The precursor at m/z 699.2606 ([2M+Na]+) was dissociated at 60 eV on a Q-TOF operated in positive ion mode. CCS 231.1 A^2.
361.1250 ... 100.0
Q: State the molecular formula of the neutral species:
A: C16H17F3N4O
Q: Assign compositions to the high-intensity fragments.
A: 361.1250 C16H17F3N4NaO+
